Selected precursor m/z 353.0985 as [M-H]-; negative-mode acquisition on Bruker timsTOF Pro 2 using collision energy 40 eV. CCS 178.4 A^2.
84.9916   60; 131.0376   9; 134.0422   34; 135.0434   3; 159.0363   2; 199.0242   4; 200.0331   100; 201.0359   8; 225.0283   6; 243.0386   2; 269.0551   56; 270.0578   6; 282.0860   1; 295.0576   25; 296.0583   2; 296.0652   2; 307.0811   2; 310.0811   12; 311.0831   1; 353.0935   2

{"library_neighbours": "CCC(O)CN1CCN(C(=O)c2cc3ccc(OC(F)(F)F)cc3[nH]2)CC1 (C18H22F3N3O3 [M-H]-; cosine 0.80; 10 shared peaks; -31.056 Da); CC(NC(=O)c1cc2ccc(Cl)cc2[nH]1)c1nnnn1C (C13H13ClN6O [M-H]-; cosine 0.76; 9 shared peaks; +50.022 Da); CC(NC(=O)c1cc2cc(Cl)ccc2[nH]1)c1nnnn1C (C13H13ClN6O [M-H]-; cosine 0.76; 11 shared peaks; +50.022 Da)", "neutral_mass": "354.1052", "formula": "C14H13F3N6O2", "precursor_ion": "C14H12F3N6O2-", "fragments": "269.0551 C12H8F3N2O2-; 200.0331 C9H5F3NO-; 84.9916 CF3O-", "smiles": "CC(NC(=O)c1cc2ccc(OC(F)(F)F)cc2[nH]1)c1nnnn1C"}
